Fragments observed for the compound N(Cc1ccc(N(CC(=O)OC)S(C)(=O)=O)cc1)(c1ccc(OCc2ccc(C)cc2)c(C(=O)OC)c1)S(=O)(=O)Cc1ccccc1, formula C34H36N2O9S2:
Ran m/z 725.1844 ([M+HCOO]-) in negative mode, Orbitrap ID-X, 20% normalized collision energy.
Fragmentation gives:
63.962 36 O2S-
78.986 54 CH3O2S-
155.017 100 C7H7O2S-
199.007 3
